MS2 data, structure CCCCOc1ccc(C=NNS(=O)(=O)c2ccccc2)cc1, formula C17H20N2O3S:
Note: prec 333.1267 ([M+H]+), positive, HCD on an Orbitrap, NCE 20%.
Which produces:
major (> 30 %): 135.0551 [C7H7N2O+]; 191.1178 [C11H15N2O+]; 192.1256 [C11H16N2O+]; 333.1264 [C17H21N2O3S+]
moderate (5–30 %): 107.0489 [C7H7O+]
minor (≤ 5 %): 143.0159 [C6H7O2S+]; 277.0642 [C13H13N2O3S+]
